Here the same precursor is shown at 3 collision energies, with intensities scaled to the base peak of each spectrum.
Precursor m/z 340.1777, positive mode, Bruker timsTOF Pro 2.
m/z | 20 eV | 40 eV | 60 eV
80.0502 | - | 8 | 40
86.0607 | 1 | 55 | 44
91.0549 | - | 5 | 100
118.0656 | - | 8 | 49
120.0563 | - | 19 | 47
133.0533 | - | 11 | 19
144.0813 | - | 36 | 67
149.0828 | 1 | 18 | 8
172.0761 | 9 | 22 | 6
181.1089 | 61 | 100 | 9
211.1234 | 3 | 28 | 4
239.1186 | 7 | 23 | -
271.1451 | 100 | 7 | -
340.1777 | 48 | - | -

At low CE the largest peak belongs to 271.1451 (C16H19N2O2+); by high CE, 91.0549 (C7H7+) is largest.
Which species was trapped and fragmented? [M+H]+. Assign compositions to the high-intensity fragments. 271.1451 C16H19N2O2+; 239.1186 C15H15N2O+; 211.1234 C14H15N2+; 181.1089 C8H13N4O+; 172.0761 C11H10NO+; 149.0828 C7H9N4+; 144.0813 C10H10N+; 133.0533 C6H5N4+. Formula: C18H21N5O2. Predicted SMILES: COC1CC(c2ncn[nH]2)N(Cc2cc(-c3ccc(C)cc3)no2)C1.
